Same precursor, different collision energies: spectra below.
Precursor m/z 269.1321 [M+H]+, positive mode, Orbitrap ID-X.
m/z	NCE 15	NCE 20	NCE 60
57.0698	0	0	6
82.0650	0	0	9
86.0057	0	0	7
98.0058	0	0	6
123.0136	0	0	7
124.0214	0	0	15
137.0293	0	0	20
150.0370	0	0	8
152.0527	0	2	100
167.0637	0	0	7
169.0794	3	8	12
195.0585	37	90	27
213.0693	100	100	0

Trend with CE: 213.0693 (C9H13N2O2S+) dominant early, 152.0527 (C8H10NS+) dominant late.
{"fragments": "213.0693 C9H13N2O2S+, 195.0585 C9H11N2OS+, 169.0794 C8H13N2S+, 152.0527 C8H10NS+, 137.0293 C7H7NS+, 124.0214 C6H6NS+", "formula": "C13H20N2O2S", "smiles": "N1(C(=O)OC(C)(C)C)CCC(c2nccs2)CC1"}
